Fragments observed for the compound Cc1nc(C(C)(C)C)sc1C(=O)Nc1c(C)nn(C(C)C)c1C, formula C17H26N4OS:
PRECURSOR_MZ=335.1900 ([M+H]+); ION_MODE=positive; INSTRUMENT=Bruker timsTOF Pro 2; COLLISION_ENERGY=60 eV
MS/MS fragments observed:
- big peaks (30-100%): 98.006 [C4H4NS+] / 154.069 [C8H12NS+] / 182.064 [C9H12NOS+]
- mid-size peaks (5-30%): 70.995 / 95.061 [C5H7N2+] / 100.022 [C4H6NS+] / 110.072 [C5H8N3+] / 110.097 / 121.089 [C8H11N+] / 126.038 / 138.067 [C6H8N3O+] / 139.046 [C7H9NS+] / 140.053 [C7H10NS+] / 141.061 [C7H11NS+] / 156.085 [C8H14NS+]
- small peaks (0-5%): 73.011 / 113.042 / 166.032 [C8H8NOS+] / 167.041 / 277.112 [C13H17N4OS+]
